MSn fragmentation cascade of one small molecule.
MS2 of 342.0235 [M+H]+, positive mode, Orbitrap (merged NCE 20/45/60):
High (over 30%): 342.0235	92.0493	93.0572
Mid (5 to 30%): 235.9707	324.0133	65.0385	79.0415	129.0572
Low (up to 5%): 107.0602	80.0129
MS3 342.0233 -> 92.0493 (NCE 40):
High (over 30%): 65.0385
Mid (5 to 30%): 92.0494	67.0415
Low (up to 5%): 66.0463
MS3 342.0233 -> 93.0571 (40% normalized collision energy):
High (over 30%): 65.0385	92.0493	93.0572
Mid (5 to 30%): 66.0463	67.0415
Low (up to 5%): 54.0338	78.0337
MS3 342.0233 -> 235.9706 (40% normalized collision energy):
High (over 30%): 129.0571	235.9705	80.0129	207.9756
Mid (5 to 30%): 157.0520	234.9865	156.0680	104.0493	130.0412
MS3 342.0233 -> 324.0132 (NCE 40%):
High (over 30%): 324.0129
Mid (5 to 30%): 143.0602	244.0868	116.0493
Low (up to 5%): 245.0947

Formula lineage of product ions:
C16H13BrN3O+ -(C10H7BrN2O)-> C6H6N+
C16H13BrN3O+ -(C10H6BrN2O)-> C6H7N+
C16H13BrN3O+ -(H2O)-> C16H11BrN3+
FORMULA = C16H12BrN3O
SMILES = O=c1ccc(-c2cccc(Br)c2)nn1Cc1cccnc1
